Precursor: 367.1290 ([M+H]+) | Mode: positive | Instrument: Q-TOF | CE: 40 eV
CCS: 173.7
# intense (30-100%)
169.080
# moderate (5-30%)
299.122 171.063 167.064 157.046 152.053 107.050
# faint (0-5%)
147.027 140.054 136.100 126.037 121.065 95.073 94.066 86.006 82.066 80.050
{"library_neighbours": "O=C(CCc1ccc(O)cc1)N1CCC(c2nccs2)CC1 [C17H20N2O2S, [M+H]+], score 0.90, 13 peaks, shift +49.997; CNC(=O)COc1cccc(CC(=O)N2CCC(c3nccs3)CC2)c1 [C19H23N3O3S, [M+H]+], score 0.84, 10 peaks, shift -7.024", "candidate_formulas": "C18H20F2N2O2S (+1.0 ppm), C15H18F4N2O4 (+4.0 ppm), C18H15FN6O2 (-6.4 ppm); 118 CHNOPSFCl formulas within 10 ppm", "formula": "C18H20F2N2O2S", "precursor_ion": "C18H21F2N2O2S+", "diagnostic_ions": "107.050 = hydroxybenzyl", "smiles": "n1ccsc1C1CCN(C(=O)CCc2ccc(OC(F)F)cc2)CC1", "name": "3-[4-(difluoromethoxy)phenyl]-1-[4-(1,3-thiazol-2-yl)piperidin-1-yl]propan-1-one"}
